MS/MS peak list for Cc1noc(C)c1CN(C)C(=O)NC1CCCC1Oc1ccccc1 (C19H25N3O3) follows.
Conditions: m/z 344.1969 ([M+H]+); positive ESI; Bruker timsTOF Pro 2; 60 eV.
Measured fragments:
67.0543;8%, 68.0495;100%, 77.0387;3%, 84.0806;25%, 95.0499;3%, 107.0498;3%
110.0603;28%, 144.0195;2%
CCS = 181.6
